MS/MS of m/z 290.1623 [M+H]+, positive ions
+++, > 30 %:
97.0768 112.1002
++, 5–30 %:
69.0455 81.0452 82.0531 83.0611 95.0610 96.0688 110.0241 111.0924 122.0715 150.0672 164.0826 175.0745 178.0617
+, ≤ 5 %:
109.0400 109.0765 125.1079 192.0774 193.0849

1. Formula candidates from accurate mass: C14H19N5O2 (+4.0 ppm), C9H19F4N5O (+8.5 ppm), C9H17F2N9 (-8.6 ppm); 15 CHNOPSFCl formulas within 10 ppm
2. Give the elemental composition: C14H19N5O2
3. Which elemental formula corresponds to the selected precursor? C14H20N5O2+
4. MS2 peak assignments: 150.0672 C7H8N3O+, 112.1002 C6H12N2+, 97.0768 C5H9N2+
5. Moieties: amide; tertiary amine; piperazine; imidazole
6. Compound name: 1-ethyl-2-(1H-imidazol-2-yl)-4-(5-methyl-1,2-oxazole-3-carbonyl)piperazine
7. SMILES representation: c1cnc(C2CN(C(=O)c3cc(C)on3)CCN2CC)[nH]1
8. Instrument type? Bruker timsTOF Pro 2
9. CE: 60 eV
10. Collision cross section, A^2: 164.3
